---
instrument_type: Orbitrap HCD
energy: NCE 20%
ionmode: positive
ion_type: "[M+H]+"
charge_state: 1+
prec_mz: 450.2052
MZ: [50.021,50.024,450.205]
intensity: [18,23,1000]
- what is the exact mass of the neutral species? 449.1984
- Which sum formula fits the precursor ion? C22H32N3O5S+
- Write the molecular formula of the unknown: C22H31N3O5S
- Ring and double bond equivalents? 9
- Substructure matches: tertiary amine, sulfonamide, benzene ring, piperidine, piperazine, alkyne
- Suggested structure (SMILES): C(C#CCOC1CCN(S(=O)(=O)c2ccc3c(c2)OCCO3)CC1)N1CCN(C)CC1
